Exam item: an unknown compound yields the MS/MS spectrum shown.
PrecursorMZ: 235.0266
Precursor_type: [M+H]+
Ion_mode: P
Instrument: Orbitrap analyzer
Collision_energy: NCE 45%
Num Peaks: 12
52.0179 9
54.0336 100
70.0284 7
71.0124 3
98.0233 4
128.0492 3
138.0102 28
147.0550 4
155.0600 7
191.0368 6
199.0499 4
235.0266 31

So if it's [M+H]+, the molecule itself is 235.0266 - 1.0073 = 234.0193 Da.
Mass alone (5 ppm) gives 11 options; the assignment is C11H7ClN2O2, error -1.2 ppm, RDBE 9.
MS2 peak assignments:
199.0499 C11H7N2O2+, loss of hydrogen chloride (ClH)
191.0368 C10H8ClN2+, loss of carbon dioxide (CO2)
155.0600 C10H7N2+, loss of CHClO2
Cleaved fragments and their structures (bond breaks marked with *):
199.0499 *c1ccccc1-c1ncc(C(=O)O)cn1
191.0368 *c1cnc(-c2ccccc2Cl)nc1
155.0600 *c1cnc(-c2ccccc2*)nc1
The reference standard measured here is 2-(2-CHLOROPHENYL)PYRIMIDINE-5-CARBOXYLIC ACID, C11H7ClN2O2, c1ccc(-c2ncc(C(=O)O)cn2)c(Cl)c1.
